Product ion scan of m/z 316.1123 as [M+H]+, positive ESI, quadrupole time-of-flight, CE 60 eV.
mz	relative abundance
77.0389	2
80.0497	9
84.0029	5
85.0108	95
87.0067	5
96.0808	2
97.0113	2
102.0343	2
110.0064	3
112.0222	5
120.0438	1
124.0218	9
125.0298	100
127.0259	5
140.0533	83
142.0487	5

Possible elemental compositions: C16H17N3O2S (+2.8 ppm), C8H16ClF2N7O2 (+8.9 ppm), C12H21Cl2F2N3 (-9.6 ppm); 49 CHNOPSFCl formulas within 10 ppm. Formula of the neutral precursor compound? C16H17N3O2S. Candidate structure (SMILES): CCc1nc(C(C)NC(=O)COc2ccccc2C#N)cs1. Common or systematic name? 2-(2-cyanophenoxy)-N-[1-(2-ethyl-1,3-thiazol-4-yl)ethyl]acetamide.
